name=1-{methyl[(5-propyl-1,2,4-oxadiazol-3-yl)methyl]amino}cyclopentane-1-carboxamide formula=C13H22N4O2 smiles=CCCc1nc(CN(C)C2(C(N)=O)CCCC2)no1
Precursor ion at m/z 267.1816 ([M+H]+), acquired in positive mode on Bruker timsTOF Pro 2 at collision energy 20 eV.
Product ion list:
98.097:51 C6H12N+
110.097:6 C7H12N+
127.123:28 C7H15N2+
152.118:3 C8H14N3+
155.118:24 C8H15N2O+
222.161:100 C12H20N3O+
267.181:4 C13H23N4O2+
